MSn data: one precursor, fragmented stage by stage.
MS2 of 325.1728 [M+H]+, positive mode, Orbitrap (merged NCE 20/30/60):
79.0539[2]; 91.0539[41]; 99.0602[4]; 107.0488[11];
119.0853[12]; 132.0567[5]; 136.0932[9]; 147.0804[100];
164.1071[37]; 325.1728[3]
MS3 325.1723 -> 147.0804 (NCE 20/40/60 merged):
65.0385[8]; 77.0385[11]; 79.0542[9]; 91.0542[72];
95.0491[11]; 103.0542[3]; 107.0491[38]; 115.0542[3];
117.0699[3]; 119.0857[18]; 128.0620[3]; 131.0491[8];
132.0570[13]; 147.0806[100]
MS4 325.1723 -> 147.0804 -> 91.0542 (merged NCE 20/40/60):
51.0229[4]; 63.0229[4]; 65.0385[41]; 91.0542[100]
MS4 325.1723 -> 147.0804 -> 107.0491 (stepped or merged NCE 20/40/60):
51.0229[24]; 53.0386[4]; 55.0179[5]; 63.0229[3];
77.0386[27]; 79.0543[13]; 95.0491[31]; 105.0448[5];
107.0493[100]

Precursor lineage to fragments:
C17H23F2N2O2+ -(C7H12F2N2O)-> C10H11O+ -(C3H4O)-> C7H7+
C17H23F2N2O2+ -(C7H12F2N2O)-> C10H11O+ -(C3H4)-> C7H7O+
Suggest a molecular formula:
C17H22F2N2O2
Suggested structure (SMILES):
N(C(=O)NCC1CCOc2ccccc21)C1CCC(F)(F)CC1
